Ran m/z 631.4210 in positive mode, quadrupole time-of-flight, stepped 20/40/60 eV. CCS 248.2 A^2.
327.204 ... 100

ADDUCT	[2M+Na]+
NEUTRAL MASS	304.2151
FORMULA	C18H28N2O2
FRAGMENTS	327.204 C18H28N2NaO2+
